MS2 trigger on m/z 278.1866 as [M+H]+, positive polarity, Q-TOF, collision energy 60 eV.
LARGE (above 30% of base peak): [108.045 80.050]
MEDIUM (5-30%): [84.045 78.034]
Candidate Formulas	C15H23N3O2 (+1.1 ppm), C12H24FN3O3 (-3.1 ppm), C10H24ClN7 (+4.2 ppm), C8H20FN9O (+6.6 ppm), C13H22F3N3 (+9.9 ppm); 8 CHNOPSFCl formulas within 10 ppm
Formula	C15H23N3O2
Precursor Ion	C15H24N3O2+
Smiles	Cc1cc[nH]c1C(=O)NC1CCC(=O)NC1C(C)(C)C
